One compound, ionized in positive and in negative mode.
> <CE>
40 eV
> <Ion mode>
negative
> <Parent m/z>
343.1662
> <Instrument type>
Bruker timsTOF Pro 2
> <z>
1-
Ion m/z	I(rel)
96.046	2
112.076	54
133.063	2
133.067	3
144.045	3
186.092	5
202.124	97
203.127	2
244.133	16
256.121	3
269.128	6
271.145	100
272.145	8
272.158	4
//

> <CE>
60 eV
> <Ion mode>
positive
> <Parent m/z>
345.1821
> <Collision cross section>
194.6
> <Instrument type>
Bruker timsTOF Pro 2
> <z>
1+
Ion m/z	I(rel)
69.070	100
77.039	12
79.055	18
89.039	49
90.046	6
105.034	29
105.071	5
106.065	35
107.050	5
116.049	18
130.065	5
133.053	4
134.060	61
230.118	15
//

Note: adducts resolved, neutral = 344.1735 from 343.1662 as [M-H]-, 344.1748 from 345.1821 as [M+H]+.
Formula: C19H24N2O4
Fragments: from the [M-H]- precursor, 271.145 C16H19N2O2-, 269.128 C16H17N2O2-, 202.124 C13H16NO-, 186.092 C12H12NO-, 112.076 C6H10NO-
Smiles: O=C(NC1(C(=O)O)CCC1)c1ccc(CNC(=O)C2CCCC2)cc1
Name: 1-{4-[(cyclopentylformamido)methyl]benzamido}cyclobutane-1-carboxylic acid
